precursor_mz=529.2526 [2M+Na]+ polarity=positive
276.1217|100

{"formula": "C13H19NO4", "precursor_ion": "C26H38N2NaO8+", "fragments": "276.1217 C13H19NNaO4+", "instrument": "Bruker timsTOF Pro 2", "collision_energy": "20 eV", "ccs": "223.2"}
